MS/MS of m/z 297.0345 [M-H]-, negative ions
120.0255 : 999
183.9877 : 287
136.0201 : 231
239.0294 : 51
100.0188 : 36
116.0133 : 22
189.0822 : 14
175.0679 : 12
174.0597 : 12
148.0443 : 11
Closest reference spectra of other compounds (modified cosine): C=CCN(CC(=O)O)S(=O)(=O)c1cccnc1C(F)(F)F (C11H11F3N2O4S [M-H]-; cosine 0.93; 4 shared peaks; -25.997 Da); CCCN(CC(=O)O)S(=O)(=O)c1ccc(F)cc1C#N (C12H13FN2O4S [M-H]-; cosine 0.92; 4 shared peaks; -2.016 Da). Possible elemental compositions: C15H7F5O (+0.2 ppm), C15H8ClFN4 (-1.3 ppm), C12H11FN2O4S (-1.9 ppm), C14H13Cl2FN2 (-7.4 ppm), C15H13ClF2S (+7.8 ppm); 67 CHNOPSFCl formulas within 10 ppm. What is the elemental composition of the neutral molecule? C12H11FN2O4S. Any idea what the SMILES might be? C=CCN(CC(=O)O)S(=O)(=O)c1cccc(F)c1C#N. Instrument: Bruker timsTOF Pro 2. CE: stepped 20/40/60 eV. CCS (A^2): 170.7.
